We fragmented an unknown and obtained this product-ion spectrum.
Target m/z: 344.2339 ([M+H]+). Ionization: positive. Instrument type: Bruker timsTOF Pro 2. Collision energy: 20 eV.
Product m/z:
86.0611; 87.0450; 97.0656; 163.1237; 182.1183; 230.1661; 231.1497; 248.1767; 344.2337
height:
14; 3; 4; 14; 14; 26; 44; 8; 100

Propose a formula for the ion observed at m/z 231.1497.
C14H19N2O+
Which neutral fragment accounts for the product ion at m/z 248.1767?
C6H8O
Elemental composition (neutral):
C20H29N3O2
Which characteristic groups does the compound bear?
amide; aniline nitrogen; benzene ring; piperazine
Structure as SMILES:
O=C(NCCCC(=O)N1CCN(c2ccccc2)CC1)C1CCCC1
